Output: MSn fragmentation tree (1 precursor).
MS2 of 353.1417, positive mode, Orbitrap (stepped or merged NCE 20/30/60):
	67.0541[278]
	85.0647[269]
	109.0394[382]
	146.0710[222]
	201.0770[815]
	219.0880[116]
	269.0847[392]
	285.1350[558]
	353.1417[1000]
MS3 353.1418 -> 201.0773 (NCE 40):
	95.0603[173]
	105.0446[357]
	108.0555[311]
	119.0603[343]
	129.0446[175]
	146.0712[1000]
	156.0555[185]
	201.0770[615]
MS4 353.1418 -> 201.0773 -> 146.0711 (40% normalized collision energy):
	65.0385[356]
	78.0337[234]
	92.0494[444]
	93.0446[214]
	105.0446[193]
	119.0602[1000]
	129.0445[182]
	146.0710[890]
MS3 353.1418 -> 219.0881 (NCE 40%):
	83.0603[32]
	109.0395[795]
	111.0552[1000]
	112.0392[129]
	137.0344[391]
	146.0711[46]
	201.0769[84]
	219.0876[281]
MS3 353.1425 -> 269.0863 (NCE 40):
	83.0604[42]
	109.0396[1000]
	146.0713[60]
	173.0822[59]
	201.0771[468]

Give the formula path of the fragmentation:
C16H19F2N4O3+ -(C6H10F2O2)-> C10H9N4O+ -(C2HNO)-> C8H8N3+
C16H19F2N4O3+ -(C6H8F2O)-> C10H11N4O2+
1. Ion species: [M+H]+
2. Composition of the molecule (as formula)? C16H18F2N4O3
3. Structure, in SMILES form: FC(F)Oc1ccc(NC(=O)c2cnn(C3CCOCC3)c2C)cn1
4. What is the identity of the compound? N-[6-(difluoromethoxy)pyridin-3-yl]-5-methyl-1-(oxan-4-yl)-1H-pyrazole-4-carboxamide
